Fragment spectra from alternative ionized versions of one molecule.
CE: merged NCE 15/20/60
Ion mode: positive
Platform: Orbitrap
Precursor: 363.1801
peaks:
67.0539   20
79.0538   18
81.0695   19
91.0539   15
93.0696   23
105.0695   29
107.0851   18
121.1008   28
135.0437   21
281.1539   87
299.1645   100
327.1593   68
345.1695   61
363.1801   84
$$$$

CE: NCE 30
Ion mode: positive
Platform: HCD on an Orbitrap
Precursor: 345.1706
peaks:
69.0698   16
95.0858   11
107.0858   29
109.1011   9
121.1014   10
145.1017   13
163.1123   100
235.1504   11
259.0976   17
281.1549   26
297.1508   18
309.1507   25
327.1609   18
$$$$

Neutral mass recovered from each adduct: 362.1728 from 363.1801 as [M+H]+; 362.1739 from 345.1706 as [M+H-H2O]+.
Question: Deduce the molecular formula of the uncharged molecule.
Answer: C20H26O6
Question: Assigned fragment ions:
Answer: from the [M+H-H2O]+ precursor, 309.1507 C20H21O3+; 297.1508 C19H21O3+; 281.1549 C19H21O2+; 163.1123 C11H15O+; 107.0858 C8H11+
Question: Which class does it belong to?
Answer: Prenol lipids
Question: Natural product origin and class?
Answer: Terpenoids; Diterpenoids; Secokaurane diterpenoids
Question: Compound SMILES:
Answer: C=C1C(=O)C23CC1CC(O)C2C12COC(O)C1C(C)(C)CCC2OC3=O
